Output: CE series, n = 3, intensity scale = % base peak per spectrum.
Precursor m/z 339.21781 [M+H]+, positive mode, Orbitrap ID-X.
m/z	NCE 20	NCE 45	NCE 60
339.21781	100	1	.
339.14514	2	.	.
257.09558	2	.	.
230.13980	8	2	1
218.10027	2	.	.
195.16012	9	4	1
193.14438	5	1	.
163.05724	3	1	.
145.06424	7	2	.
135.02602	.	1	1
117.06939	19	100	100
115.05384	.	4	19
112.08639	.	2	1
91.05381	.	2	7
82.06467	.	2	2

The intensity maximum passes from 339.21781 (C20H27N4O+) at low energy to 117.06939 (C9H9+) at high energy.
Note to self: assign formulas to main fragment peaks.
117.06939 C9H9+, 115.05384 C9H7+
Top-ranked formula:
C20H26N4O
Proposed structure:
CCCn1cnnc1C1CCN(C(=O)C2(c3ccccc3)CC2)CC1
Proposed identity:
1-(1-PHENYLCYCLOPROPANECARBONYL)-4-(4-PROPYL-4H-1,2,4-TRIAZOL-3-YL)PIPERIDINE
